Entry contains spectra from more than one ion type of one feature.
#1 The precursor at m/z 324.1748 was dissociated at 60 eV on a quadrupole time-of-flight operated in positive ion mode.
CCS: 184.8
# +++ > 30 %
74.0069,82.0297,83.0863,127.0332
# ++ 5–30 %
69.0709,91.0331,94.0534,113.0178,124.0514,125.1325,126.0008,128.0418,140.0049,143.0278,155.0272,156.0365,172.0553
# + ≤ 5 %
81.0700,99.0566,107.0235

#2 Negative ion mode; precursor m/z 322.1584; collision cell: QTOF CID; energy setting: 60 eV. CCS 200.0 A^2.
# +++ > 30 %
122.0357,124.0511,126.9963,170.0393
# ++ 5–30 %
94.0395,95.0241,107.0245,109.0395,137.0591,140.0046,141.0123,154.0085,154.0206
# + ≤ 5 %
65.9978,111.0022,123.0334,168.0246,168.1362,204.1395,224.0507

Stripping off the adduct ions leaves 323.1675 from 324.1748 as [M+H]+, 323.1657 from 322.1584 as [M-H]-.
From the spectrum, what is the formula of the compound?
C16H25N3O2S
Main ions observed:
from the [M+H]+ precursor, 155.0272 C6H7N2OS+; 127.0332 C5H7N2S+; 83.0863 C6H11+; 82.0297 C4H4NO+; 69.0709 C5H9+
Resolved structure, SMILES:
CSc1nc(=O)cc(CNC(=O)C2CC(C)CC(C)(C)C2)[nH]1
What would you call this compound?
3,3,5-trimethyl-N-{[2-(methylsulfanyl)-6-oxo-3,6-dihydropyrimidin-4-yl]methyl}cyclohexane-1-carboxamide
